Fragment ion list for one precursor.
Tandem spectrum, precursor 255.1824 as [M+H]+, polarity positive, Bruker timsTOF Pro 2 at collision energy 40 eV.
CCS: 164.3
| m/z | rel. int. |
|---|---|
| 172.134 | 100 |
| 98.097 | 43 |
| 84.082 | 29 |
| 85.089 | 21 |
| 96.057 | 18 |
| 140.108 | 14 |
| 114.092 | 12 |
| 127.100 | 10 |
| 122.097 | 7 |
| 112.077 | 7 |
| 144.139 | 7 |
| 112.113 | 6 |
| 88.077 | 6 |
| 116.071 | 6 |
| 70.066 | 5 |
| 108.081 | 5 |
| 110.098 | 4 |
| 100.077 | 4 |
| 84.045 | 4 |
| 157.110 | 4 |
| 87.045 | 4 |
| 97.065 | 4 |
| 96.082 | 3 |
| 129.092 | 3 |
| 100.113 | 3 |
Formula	C12H22N4O2
Smiles	COCC1CN(Cc2cnnn2C)CC(C)(C)O1
